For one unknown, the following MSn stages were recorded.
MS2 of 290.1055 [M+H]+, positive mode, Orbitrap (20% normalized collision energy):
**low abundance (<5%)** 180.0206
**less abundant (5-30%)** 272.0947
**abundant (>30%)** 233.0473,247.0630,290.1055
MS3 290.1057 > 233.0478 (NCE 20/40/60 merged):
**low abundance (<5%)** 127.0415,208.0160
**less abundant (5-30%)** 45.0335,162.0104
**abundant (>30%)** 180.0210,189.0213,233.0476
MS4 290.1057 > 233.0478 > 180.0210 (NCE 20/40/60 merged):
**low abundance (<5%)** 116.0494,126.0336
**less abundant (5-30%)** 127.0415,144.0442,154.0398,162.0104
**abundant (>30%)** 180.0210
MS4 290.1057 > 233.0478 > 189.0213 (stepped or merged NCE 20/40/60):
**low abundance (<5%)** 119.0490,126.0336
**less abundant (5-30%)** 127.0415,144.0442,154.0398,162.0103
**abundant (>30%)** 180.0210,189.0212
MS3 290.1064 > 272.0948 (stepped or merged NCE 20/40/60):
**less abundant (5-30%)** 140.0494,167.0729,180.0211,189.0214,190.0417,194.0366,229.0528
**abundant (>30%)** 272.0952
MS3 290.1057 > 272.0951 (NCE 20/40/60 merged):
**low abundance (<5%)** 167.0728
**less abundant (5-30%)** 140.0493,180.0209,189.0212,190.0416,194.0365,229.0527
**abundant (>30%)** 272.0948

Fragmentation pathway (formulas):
C15H17ClN3O+ -(C3H7N)-> C12H10ClN2O+ -(C3H3N)-> C9H7ClNO+
C15H17ClN3O+ -(C3H7N)-> C12H10ClN2O+ -(C2H4O)-> C10H6ClN2+
C15H17ClN3O+ -(H2O)-> C15H15ClN3+
C15H17ClN3O+ -(H2O)-> C15H15ClN3+
1. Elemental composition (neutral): C15H16ClN3O
2. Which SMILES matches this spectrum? c1ccc2nc(C(=O)N3CCN(C)CC3)cc(Cl)c2c1
